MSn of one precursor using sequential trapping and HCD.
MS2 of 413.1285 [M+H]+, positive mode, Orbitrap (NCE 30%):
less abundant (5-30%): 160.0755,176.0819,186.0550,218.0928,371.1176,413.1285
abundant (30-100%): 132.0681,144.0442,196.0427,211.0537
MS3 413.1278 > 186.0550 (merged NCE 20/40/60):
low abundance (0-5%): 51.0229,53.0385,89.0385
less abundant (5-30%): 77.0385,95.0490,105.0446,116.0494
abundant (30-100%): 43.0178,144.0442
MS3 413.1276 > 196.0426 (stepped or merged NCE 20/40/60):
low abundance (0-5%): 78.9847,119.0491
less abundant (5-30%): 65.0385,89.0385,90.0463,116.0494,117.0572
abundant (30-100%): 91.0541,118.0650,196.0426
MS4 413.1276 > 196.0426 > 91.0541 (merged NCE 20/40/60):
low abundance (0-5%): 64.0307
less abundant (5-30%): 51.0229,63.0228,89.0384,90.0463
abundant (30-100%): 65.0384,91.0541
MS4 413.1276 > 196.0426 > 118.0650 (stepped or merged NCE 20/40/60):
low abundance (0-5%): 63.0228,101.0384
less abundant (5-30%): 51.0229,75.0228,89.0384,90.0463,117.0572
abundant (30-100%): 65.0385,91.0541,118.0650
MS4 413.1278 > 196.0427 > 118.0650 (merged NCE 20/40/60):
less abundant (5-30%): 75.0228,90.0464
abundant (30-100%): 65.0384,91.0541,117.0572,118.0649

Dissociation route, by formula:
C20H21N4O4S+ -(C9H13N3O2S)-> C11H8NO2+
C20H21N4O4S+ -(C11H11N3O2)-> C9H10NO2S+ -(CH2O2S)-> C8H8N+
C20H21N4O4S+ -(C11H11N3O2)-> C9H10NO2S+ -(CH2O2S)-> C8H8N+
MolecularFormula: C20H20N4O4S
Structure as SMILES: c1cc(C(C)=NNC(=O)c2c(-c3ccccc3)noc2C)ccc1NS(C)(=O)=O
